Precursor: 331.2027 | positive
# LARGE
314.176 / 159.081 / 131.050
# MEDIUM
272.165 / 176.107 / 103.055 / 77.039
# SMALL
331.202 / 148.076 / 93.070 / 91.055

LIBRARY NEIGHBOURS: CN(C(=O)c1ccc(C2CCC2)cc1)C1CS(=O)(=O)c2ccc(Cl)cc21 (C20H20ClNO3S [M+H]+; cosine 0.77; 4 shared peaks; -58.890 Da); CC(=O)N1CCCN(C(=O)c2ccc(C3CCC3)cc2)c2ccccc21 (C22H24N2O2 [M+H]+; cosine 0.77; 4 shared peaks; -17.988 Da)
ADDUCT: [M+H]+
CANDIDATE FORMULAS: C10H28FN6O3P (+2.9 ppm), C19H26N2O3 (+3.3 ppm), C24H26O (-8.9 ppm), C16H28ClFN4 (-9.8 ppm); 26 CHNOPSFCl formulas within 10 ppm
FORMULA: C19H26N2O3
FRAGMENTS: 314.176 C19H24NO3+; 272.165 C17H22NO2+; 159.081 C11H11O+; 131.050 C9H7O+; 103.055 C8H7+
DIAGNOSTIC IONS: 91.055 = benzyl/tropylium; 77.039 = phenyl
SMILES: NC(=O)CC(NC(=O)c1ccc(C2CCC2)cc1)C1CCOCC1
NAME: 3-[(4-cyclobutylphenyl)formamido]-3-(oxan-4-yl)propanamide
INSTRUMENT: Bruker timsTOF Pro 2
COLLISION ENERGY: stepped 20/40/60 eV
CCS: 187.0
